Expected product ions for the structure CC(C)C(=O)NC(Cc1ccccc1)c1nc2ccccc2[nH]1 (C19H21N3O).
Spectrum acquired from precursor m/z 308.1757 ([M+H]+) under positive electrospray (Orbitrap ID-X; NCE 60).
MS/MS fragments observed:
# STRONG
221.107
# MEDIUM
92.049, 103.054, 119.060, 206.084, 219.091
# WEAK
41.038, 43.054, 120.080, 146.071, 220.099
